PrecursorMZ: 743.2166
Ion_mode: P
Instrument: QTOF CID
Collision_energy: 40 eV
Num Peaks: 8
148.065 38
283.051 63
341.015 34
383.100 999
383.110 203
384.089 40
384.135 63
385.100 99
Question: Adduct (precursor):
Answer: [2M+Na]+
Question: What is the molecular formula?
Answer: C18H20N2O4S
Question: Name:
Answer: N-(1-cyanopropan-2-yl)-4-(4-ethoxyphenoxy)benzene-1-sulfonamide
Question: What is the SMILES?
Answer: CCOc1ccc(Oc2ccc(S(=O)(=O)NC(C)CC#N)cc2)cc1
